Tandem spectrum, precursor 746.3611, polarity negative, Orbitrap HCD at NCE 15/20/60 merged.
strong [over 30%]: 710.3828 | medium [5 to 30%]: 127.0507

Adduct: [M+Cl]-
Formula: C31H53N9O10
Fragments: 710.3828 C31H52N9O10-
Neutral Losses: ClH (hydrogen chloride) to 710.3828
Groups: carboxylic acid; amide; primary amine; pyrrolidine
Smiles: CCC(C)C(NC(=O)CNC(=O)C(CC(C)C)NC(=O)C1CCCN1C(=O)CN)C(=O)NC(C)C(=O)NCC(=O)NC(CCC(N)=O)C(=O)O
Name: Gplgiagq
